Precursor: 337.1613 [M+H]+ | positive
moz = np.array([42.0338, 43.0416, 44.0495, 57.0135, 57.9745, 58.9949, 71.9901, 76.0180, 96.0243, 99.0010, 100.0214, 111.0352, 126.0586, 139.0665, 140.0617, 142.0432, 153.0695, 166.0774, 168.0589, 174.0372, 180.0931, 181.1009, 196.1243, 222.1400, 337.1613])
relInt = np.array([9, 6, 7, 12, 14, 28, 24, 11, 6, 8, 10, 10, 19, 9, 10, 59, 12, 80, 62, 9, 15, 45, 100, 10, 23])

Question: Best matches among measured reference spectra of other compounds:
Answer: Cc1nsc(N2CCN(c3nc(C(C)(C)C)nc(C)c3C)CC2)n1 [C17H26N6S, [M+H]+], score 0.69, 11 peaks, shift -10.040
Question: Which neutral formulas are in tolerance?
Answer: C17H24F4S (+1.6 ppm), C14H20N6O4 (-1.7 ppm), C15H21FN6S (+2.3 ppm), C14H23ClF2N4O (+3.5 ppm), C9H23F3N6O2S (-4.5 ppm); 23 CHNOPSFCl formulas within 5 ppm
Question: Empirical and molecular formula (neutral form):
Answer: C15H21FN6S
Question: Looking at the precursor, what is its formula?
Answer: C15H22FN6S+
Question: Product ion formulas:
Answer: 222.1400 C12H17FN3+, 196.1243 C10H15FN3+, 180.0931 C9H11FN3+, 168.0589 C7H10N3S+, 166.0774 C8H9FN3+, 142.0432 C5H8N3S+, 140.0617 C6H7FN3+, 139.0665 C7H8FN2+
Question: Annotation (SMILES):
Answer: Cc1nnc(N2CCN(c3ncnc(C(C)(C)C)c3F)CC2)s1
Question: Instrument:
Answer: Orbitrap ID-X, MSn scans merged into one pseudo-MS2
Question: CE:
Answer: merged NCE 20/40/45/60
